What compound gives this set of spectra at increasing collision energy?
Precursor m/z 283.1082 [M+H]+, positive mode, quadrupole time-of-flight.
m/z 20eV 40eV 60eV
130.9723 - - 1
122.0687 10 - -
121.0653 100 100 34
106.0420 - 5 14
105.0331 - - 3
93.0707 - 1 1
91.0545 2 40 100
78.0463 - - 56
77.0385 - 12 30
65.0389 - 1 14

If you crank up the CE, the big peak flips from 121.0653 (C8H9O+) to 91.0545 (C7H7+).
- Assign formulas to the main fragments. 121.0653 C8H9O+; 106.0420 C7H6O+; 91.0545 C7H7+; 78.0463 C6H6+; 77.0385 C6H5+; 65.0389 C5H5+
- what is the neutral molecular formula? C16H14N2O3
- SMILES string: COc1cccc(COc2ccccc2-c2nnco2)c1
